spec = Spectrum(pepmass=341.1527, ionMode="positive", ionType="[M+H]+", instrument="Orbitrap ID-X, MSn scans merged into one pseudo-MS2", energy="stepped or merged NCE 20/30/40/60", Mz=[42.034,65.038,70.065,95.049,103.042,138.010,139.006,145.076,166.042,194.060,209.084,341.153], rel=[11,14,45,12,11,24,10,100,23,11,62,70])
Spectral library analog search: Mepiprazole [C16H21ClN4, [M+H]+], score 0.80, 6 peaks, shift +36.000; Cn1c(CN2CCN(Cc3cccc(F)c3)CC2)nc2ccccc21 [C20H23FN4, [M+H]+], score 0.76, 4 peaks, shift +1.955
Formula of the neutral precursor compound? C19H21ClN4
Parent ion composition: C19H22ClN4+
Formula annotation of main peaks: 209.084 C11H14ClN2+, 145.076 C9H9N2+, 70.065 C4H8N+
Assigned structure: Cn1c(CN2CCN(c3cccc(Cl)c3)CC2)nc2ccccc21
